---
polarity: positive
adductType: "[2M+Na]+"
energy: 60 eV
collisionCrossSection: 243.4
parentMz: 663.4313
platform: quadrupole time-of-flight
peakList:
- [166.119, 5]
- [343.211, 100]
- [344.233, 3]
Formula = C17H28N4O2
Fragments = 343.211 C17H28N4NaO2+
Smiles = n1(C)ncc(C2CC2)c1CNC(=O)N1CCCCC(COC)C1
Name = N-[(4-cyclopropyl-1-methyl-1H-pyrazol-5-yl)methyl]-3-(methoxymethyl)azepane-1-carboxamide
